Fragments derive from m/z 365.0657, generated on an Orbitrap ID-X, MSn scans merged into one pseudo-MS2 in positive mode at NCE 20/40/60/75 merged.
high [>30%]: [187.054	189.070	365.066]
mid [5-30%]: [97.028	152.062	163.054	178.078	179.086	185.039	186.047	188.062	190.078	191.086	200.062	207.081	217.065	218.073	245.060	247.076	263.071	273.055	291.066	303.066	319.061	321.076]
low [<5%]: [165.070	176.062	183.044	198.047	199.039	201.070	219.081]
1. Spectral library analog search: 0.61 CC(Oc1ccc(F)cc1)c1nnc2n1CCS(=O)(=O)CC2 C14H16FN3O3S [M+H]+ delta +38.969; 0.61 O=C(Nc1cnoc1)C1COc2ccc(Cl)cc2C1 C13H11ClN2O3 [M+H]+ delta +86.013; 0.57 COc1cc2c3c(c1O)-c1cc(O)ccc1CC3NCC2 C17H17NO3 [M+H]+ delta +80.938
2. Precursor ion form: [M+H]+
3. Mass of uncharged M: 364.0583
4. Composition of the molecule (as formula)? C20H12O7
5. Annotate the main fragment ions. 321.076 C19H13O5+; 319.061 C19H11O5+; 303.066 C19H11O4+; 291.066 C18H11O4+; 273.055 C18H9O3+; 163.054 C13H7+; 152.062 C12H8+; 97.028 C5H5O2+
6. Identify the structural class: Benzopyrans / 1-benzopyrans
7. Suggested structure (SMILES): O=C1OC2(c3ccccc31)c1ccc(O)c(O)c1Oc1c2ccc(O)c1O
8. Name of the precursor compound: Gallein
